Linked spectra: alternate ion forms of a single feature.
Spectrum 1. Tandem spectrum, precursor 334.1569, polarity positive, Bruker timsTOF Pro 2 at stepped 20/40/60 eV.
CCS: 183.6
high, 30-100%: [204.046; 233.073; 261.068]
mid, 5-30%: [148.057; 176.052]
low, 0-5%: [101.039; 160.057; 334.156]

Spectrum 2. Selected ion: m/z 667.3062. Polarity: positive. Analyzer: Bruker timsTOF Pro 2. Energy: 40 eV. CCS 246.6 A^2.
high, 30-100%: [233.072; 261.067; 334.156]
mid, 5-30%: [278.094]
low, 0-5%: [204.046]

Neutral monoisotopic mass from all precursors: 333.1496 from 334.1569 as [M+H]+, 333.1495 from 667.3062 as [2M+H]+.
Q: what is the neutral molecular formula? C17H20FN3O3. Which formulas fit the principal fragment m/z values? from the [2M+H]+ precursor, 334.156 C17H21FN3O3+, 278.094 C13H13FN3O3+, 261.067 C13H10FN2O3+, 233.072 C12H10FN2O2+, 204.046 C11H7FNO2+. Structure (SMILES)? Cc1cc(F)cc2c(=O)c(C(=O)NCC(=O)NC(C)(C)C)c[nH]c12.
